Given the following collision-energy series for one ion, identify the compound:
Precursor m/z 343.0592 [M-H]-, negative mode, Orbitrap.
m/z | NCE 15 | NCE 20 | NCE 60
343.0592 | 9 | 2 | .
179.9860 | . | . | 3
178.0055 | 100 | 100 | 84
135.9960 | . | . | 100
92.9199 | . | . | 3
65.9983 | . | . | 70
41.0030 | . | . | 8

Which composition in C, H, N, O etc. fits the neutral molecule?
C16H13ClN4O3
Best-matching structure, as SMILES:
Cn1nc(C(=O)NCc2cc(-c3ccc(Cl)cc3)on2)ccc1=O
